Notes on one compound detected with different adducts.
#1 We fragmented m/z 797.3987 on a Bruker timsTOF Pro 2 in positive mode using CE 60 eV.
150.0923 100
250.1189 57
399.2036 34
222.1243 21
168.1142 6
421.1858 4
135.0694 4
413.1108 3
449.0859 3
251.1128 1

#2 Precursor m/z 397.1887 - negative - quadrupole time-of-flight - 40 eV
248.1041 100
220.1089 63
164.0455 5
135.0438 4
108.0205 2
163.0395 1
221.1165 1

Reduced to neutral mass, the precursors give 398.1957 from 797.3987 as [2M+H]+; 398.1960 from 397.1887 as [M-H]-.
Question: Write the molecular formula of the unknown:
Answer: C21H26N4O4
Question: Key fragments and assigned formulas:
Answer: from the [M-H]- precursor, 248.1041 C12H14N3O3-, 220.1089 C11H14N3O2-, 164.0455 C7H6N3O2-
Question: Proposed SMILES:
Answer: COc1ccc(C)cc1N1CC(C(=O)Nc2cnn(CC3CCCO3)c2)CC1=O
